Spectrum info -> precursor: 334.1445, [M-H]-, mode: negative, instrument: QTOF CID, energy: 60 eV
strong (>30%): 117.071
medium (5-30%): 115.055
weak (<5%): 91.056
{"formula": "C21H21NO3", "smiles": "O=C(c1cccc2c1CCC2)N1CC(C(=O)O)C(c2ccccc2)C1", "name": "rac-(3R,4R)-1-(2,3-dihydro-1H-indene-4-carbonyl)-4-phenylpyrrolidine-3-carboxylic acid"}
